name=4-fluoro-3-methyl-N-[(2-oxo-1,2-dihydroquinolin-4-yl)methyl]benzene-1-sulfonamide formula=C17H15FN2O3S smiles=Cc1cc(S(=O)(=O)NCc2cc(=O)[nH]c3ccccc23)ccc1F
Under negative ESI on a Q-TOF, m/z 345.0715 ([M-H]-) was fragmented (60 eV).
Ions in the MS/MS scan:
188.018	216
173.007	73
144.045	438	C9H6NO-
125.041	103
124.057	285
116.051	805	C8H6N-
109.046	999	C7H6F-
79.981	88	H2NO2S-
CCS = 174.8
